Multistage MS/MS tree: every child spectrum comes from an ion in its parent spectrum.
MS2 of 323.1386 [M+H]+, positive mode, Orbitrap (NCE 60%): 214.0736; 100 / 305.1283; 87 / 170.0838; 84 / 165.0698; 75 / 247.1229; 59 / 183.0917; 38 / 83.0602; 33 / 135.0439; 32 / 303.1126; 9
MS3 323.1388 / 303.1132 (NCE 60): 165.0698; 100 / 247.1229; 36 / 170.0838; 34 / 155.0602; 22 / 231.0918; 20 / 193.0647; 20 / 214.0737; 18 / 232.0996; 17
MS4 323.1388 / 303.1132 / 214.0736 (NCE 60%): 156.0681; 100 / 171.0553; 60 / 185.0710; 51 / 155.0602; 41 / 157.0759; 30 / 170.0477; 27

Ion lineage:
C19H19N2O3+, minus H4O gives C19H15N2O2+, minus C7H5 gives C12H10N2O2+
Formula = C19H18N2O3
Smiles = Cn1ccnc1CC(O)(c1ccccc1)c1ccc2c(c1)OCO2
